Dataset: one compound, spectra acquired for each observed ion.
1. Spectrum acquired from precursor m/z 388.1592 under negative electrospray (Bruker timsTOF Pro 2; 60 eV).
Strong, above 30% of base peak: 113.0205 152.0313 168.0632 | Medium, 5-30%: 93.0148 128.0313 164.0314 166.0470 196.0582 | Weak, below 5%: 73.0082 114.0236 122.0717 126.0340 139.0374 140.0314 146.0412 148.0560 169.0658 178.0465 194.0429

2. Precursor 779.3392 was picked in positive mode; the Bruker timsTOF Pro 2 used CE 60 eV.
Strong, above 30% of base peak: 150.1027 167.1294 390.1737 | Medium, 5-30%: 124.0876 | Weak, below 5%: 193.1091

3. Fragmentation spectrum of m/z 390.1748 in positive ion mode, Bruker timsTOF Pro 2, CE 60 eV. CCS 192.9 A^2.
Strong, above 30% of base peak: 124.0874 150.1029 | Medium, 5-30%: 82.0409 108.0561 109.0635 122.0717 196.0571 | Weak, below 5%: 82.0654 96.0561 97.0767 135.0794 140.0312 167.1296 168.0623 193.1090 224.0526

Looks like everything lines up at 389.1665 from 388.1592 as [M-H]-, 389.1660 from 779.3392 as [2M+H]+, 389.1675 from 390.1748 as [M+H]+ neutral.
{"formula": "C19H21F2N5O2", "fragments": "from the [M-H]- precursor, 168.0632 C9H8F2N-, 166.0470 C9H6F2N-, 152.0313 C8H4F2N-, 128.0313 C6H4F2N-, 113.0205 C6H3F2-", "smiles": "CC(NC(=O)C1CCN(c2ccc(F)c(F)c2)C1=O)c1nnc2n1CCCC2"}
